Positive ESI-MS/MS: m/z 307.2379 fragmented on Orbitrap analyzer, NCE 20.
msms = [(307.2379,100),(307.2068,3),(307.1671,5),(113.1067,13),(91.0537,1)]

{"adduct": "[M+H]+", "formula": "C18H30N2O2", "smiles": "Cc1ccc(C(C)C)c(OCCOCCN2CCNCC2)c1"}
